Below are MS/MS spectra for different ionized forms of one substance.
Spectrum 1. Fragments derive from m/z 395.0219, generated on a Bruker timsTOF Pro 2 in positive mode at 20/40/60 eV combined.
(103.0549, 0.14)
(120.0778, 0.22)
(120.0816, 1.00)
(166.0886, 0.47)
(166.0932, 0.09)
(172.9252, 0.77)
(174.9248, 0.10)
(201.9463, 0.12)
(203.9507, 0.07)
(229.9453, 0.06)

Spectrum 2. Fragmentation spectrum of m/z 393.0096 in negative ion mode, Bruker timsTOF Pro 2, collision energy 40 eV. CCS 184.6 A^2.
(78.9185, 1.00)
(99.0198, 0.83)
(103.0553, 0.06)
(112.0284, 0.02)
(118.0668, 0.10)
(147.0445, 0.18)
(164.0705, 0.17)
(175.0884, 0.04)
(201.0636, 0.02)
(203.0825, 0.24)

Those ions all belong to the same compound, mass 394.0146 from 395.0219 as [M+H]+, 394.0169 from 393.0096 as [M-H]-.
1. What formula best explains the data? C16H15BrN2O5
2. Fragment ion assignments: from the [M+H]+ precursor, 229.9453 C7H5BrNO3+; 172.9252 C5H2BrO2+; 166.0886 C9H12NO2+; 120.0816 C8H10N+; 103.0549 C8H7+
3. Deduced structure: O=C(CNC(=O)c1ccc(Br)o1)NC(Cc1ccccc1)C(=O)O
